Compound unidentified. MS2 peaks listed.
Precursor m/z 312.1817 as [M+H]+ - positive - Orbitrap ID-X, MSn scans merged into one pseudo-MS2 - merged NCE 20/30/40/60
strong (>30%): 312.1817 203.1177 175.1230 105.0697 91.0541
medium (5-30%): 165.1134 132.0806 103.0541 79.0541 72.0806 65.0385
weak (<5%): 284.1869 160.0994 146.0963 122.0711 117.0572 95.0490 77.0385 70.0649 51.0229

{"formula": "C17H21N5O", "smiles": "c1ccccc1CN1CCN(Cc2nnc3n2CCC3)CC1=O"}
